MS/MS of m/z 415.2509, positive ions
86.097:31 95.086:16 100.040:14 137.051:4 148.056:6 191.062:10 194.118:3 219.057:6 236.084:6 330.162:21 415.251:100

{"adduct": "[M+H]+", "formula": "C23H31FN4O2", "fragments": "330.162 C18H21FN3O2+, 219.057 C11H8FN2O2+, 191.062 C10H8FN2O+, 95.086 C7H11+, 86.097 C5H12N+", "groups": "amide, tertiary amine, benzene ring, piperidine, aryl fluoride", "smiles": "O=C(CCc1nc(-c2ccc(F)cc2)no1)NCC1(N2CCCCC2)CCCCC1", "instrument": "Bruker timsTOF Pro 2", "collision_energy": "stepped 20/40/60 eV", "ccs": "191.3"}
